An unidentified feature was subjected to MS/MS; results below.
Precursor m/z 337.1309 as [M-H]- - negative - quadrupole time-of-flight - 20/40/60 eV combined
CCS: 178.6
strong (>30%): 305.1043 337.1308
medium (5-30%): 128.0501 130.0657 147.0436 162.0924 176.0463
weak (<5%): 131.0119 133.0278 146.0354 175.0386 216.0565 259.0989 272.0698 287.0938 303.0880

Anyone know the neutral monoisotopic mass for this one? 338.1379. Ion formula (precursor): C18H17N4O3-. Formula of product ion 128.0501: C9H6N-. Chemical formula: C18H18N4O3. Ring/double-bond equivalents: 12. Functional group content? amide; phenol; methoxy; benzene ring; pyridine; pyrazole. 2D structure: COC1Cc2ccccc2N(C(=O)c2cnc3c(cnn3C)c2O)C1.
